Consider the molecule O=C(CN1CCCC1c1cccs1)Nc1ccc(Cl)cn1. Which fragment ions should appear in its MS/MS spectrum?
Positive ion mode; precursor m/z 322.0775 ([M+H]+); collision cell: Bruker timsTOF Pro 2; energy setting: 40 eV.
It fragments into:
91.0543; 6
93.0700; 4
97.0111; 82 C5H5S+
103.0546; 23
110.0606; 8 C6H8NO+
111.0262; 5 C6H7S+
111.9947; 5 C5H3ClN+
122.0187; 4 C7H6S+
123.0267; 4 C7H7S+
129.0218; 29 C5H6ClN2+
135.0266; 13 C8H7S+
137.0425; 100 C8H9S+
141.0219; 35 C6H6ClN2+
166.0693; 12 C9H12NS+
169.0168; 60 C7H6ClN2O+
